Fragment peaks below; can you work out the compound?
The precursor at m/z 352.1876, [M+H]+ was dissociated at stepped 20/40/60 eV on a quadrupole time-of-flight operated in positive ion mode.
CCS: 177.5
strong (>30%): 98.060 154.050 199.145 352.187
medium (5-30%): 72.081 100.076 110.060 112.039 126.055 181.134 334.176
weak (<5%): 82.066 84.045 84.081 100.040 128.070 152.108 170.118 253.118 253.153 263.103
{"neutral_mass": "351.1794", "precursor_ion": "C17H26N3O5+", "fragments": "199.145 C10H19N2O2+, 181.134 C10H17N2O+, 154.050 C7H8NO3+, 110.060 C6H8NO+, 98.060 C5H8NO+", "formula": "C17H25N3O5", "rdbe": "7", "groups": "amide, imide, alcohol, piperidine, pyrrolidine", "smiles": "O=C(CCN1C(=O)CCC1=O)N1CCCC(O)(C(=O)N2CCCC2)C1"}
